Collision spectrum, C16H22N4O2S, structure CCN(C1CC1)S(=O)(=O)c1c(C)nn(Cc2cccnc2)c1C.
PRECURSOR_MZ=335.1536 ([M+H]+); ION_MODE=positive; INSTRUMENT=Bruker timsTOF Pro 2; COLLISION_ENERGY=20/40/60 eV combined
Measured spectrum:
# small peaks [0-5%]
234.0705 [C11H12N3OS+]	84.0811 [C5H10N+]	143.0737
# mid-size peaks [5-30%]
187.1112
# big peaks [30-100%]
250.0653 [C11H12N3O2S+]	93.0575 [C6H7N+]	335.1547 [C16H23N4O2S+]	92.0501 [C6H6N+]
Collision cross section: 187.3
